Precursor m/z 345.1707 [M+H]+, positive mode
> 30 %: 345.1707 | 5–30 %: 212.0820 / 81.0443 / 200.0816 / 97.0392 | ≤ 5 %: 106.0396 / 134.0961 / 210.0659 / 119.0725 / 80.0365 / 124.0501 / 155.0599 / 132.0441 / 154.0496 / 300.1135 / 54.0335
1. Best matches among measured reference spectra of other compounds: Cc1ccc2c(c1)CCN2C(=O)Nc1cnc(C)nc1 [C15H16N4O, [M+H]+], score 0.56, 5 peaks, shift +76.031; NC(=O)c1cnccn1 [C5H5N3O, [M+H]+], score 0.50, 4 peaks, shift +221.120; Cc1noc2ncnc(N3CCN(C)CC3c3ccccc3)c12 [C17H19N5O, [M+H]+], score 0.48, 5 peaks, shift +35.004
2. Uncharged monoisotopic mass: 344.1637
3. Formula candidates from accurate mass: C21H20N4O (-0.8 ppm), C16H20F4N4 (+2.9 ppm), C18H26F2O2S (+3.7 ppm), C9H23F2N8O2P (-4.5 ppm); 28 CHNOPSFCl formulas within 5 ppm
4. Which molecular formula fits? C21H20N4O
5. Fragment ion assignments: 212.0820 C12H10N3O+; 210.0659 C12H8N3O+; 134.0961 C9H12N+; 119.0725 C8H9N+
6. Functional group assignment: phenol; aniline nitrogen; benzene ring; imidazole
7. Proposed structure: CCc1cccc(C)c1Nc1c(-c2ccccc2O)nc2cnccn12
8. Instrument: Orbitrap ID-X
9. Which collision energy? stepped or merged NCE 20/60
